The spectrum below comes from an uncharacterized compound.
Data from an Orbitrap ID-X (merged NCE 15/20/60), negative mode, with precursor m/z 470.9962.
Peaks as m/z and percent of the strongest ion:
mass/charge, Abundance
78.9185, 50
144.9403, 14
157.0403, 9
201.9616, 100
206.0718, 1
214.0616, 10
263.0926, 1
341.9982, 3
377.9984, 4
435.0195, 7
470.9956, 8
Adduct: [M-H]-
Formula: C19H14BrClN6O2
Name: Cyantraniliprole
Smiles: CNC(=O)c1cc(C#N)cc(C)c1NC(=O)c1cc(Br)nn1-c1ncccc1Cl
